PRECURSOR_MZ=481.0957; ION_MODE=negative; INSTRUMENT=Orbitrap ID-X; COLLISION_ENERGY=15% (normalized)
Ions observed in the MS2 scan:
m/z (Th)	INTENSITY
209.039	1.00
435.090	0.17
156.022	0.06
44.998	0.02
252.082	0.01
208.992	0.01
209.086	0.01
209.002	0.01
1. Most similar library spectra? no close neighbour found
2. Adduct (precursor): [M+HCOO]-
3. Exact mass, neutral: 436.0972
4. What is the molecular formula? C19H21ClN4O4S
5. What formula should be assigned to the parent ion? C20H22ClN4O6S-
6. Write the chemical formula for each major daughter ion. 435.090 C19H20ClN4O4S-; 209.039 C9H9N2O2S-; 156.022 C7H7ClNO-
7. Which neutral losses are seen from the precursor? CH2O2 (formic acid from the adduct) to 435.090
8. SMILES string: COc1ccc(Cl)cc1NC(=O)NCCN1c2ccccc2N(C2CC2)S1(=O)=O
